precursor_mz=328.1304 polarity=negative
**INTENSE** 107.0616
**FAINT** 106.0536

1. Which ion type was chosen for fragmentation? [M-H]-
2. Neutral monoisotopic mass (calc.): 329.1376
3. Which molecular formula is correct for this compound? C17H19N3O4
4. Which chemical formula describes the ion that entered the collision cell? C17H18N3O4-
5. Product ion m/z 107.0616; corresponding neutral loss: C11H11NO4
6. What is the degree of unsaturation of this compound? 10
7. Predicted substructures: carboxylic acid, amide, benzene ring, pyrimidine
8. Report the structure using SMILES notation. Cc1ncc(C(=O)N(C)Cc2ccc(OCC(=O)O)cc2)c(C)n1
9. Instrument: Bruker timsTOF Pro 2
10. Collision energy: 60 eV
11. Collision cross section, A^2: 192.3
